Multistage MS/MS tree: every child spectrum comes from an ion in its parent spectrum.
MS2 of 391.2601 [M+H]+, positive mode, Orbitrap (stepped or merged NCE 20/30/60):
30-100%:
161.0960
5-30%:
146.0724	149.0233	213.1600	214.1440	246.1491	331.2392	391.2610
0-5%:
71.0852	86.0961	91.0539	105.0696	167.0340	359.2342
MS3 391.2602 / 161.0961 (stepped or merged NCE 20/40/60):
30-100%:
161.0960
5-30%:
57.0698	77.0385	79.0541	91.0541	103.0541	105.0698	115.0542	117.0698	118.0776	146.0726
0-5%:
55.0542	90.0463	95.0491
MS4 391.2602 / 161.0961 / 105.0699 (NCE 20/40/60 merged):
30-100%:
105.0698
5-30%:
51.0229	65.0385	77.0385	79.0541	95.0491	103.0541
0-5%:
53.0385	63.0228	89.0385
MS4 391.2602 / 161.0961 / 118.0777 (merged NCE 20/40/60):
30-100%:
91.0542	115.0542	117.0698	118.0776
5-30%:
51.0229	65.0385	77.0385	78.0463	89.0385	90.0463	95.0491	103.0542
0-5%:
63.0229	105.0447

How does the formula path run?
C22H35N2O4+, minus C11H22N2O3 gives C11H13O+, minus C3H4O gives C8H9+
C22H35N2O4+, minus C11H22N2O3 gives C11H13O+, minus C2H3O gives C9H10+
Which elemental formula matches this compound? C22H34N2O4. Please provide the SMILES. COC(=O)C(CC(C)C)NC(=O)CCCNC(=O)c1ccc(C(C)(C)C)cc1.
